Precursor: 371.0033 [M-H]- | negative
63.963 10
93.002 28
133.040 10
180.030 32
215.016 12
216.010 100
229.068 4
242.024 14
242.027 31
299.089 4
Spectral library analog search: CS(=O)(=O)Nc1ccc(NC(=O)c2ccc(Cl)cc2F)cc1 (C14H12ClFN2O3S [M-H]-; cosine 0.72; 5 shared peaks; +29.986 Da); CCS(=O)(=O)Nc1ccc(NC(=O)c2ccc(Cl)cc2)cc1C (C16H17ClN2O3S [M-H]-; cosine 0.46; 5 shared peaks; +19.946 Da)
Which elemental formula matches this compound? C15H14Cl2N2O3S
The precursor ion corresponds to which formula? C15H13Cl2N2O3S-
Peak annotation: 133.040 C7H5N2O-; 93.002 C2H5O2S-; 63.963 O2S-
From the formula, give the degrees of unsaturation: 9
Please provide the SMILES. O=S(=O)(CC)Nc1ccc(NC(=O)c2ccc(Cl)cc2Cl)cc1
Compound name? 2,4-dichloro-N-(4-ethanesulfonamidophenyl)benzamide
MS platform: Bruker timsTOF Pro 2
Energy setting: 60 eV
Collision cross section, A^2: 183.3
